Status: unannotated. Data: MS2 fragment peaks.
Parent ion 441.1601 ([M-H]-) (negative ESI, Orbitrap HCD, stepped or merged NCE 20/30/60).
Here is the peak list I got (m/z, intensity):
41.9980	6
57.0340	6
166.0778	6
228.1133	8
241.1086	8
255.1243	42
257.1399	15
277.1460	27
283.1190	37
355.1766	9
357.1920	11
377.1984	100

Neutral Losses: O2S (sulfur dioxide) to 377.1984
Diagnostic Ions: 41.9980 = cyanate
Formula: C19H27FN4O5S
Smiles: CN1c2cc(F)c(NC(=O)C3CCCN(C(=O)OC(C)(C)C)C3)cc2N(C)S1(=O)=O
